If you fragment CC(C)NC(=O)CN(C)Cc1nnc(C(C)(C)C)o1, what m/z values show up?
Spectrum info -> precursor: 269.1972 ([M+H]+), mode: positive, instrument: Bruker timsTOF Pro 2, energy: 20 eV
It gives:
72.081:3[C4H10N+] 143.119:100[C7H15N2O+] 182.129:22[C9H16N3O+] 269.198:10[C13H25N4O2+]
CCS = 170.8
